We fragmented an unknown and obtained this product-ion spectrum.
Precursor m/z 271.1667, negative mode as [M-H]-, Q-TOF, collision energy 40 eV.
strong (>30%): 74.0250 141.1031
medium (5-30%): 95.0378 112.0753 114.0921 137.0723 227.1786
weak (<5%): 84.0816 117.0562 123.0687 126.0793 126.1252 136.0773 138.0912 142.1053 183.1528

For [M-H]- the neutral molecule weighs 271.1667 + 1.0073 = 272.1740.
My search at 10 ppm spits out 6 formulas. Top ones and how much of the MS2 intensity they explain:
C13H24N2O4 +1.4 ppm, 96%
C14H20N6 -3.6 ppm, 52%
C11H21FN6O -7.8 ppm, 57%
Fragment-based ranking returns C13H24N2O4; error = +1.4 ppm, RDBE = 3.
Product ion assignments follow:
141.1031 C7H13N2O-, loss of C6H10O3
137.0723 C7H9N2O-, loss of C6H14O3
114.0921 C6H12NO-, loss of C7H11NO3
112.0753 C6H10NO-, loss of C7H13NO3
74.0250 C2H4NO2-, loss of C11H19NO2; glycinate
Explained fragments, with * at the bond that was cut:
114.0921 *N1CC(C)OC(C)C1
112.0753 *N1CC(C)OC(C)C1
74.0250 *NCC(=O)O
Solution: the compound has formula C13H24N2O4 and SMILES CC1CN(C(C(=O)NCC(=O)O)C(C)C)CC(C)O1.
